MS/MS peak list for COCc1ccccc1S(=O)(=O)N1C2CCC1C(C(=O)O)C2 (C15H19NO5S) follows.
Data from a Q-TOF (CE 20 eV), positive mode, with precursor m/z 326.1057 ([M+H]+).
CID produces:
peak_mz	Relative intensity	label
91.055	6	C7H7+
107.049	6	C7H7O+
124.076	5	C7H10NO+
125.060	3	C7H9O2+
152.017	3	C7H6NOS+
153.001	2	C7H5O2S+
155.017	5	C7H7O2S+
168.012	7	C7H6NO2S+
170.028	59	C7H8NO2S+
185.027	76	C8H9O3S+
196.007	3	C8H6NO3S+
248.075	19	C13H14NO2S+
276.069	51	C14H14NO3S+
294.080	100	C14H16NO4S+
308.096	4	C15H18NO4S+
326.105	9	C15H20NO5S+
